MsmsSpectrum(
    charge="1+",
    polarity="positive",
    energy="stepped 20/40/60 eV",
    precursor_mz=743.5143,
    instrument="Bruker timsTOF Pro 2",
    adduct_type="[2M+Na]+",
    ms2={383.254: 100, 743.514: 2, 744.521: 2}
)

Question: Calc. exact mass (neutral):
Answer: 360.2638
Question: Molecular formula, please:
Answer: C19H32N6O
Question: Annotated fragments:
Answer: 383.254 C19H32N6NaO+
Question: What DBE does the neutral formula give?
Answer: 7
